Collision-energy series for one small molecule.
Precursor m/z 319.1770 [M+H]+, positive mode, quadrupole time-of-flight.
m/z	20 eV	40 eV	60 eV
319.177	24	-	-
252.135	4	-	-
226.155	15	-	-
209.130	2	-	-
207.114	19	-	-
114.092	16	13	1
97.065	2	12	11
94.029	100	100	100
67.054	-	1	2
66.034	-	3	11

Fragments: 226.155 C11H20N3O2+, 207.114 C11H15N2O2+, 114.092 C6H12NO+, 97.065 C6H9O+, 94.029 C5H4NO+, 66.034 C4H4N+
Formula: C16H22N4O3
Smiles: n1c(C(C)C)noc1C(NC(=O)c1ccc[nH]1)C1CCOCC1
